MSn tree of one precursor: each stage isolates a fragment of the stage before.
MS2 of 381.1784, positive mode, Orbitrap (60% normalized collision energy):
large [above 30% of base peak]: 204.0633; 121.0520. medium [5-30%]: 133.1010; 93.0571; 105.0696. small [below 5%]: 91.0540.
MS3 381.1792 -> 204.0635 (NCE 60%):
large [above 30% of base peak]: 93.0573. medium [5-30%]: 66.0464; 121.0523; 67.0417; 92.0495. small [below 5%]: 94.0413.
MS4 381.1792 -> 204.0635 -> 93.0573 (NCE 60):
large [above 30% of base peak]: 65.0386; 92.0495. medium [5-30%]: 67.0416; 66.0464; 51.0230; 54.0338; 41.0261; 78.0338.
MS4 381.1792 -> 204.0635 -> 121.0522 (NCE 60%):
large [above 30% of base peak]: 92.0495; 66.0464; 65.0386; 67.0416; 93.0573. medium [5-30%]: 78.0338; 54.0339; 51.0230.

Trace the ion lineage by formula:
C20H24F3N2O2+ -(C11H15NO)-> C9H9F3NO+ -(C3H2F3O)-> C6H7N+
C20H24F3N2O2+ -(C11H15NO)-> C9H9F3NO+ -(C2H2F3)-> C7H7NO+
Adduct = [M+H]+
Formula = C20H23F3N2O2
Smiles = c1nc(C(C)NC(=O)Cc2ccc(C(C)C)cc2)ccc1OCC(F)(F)F
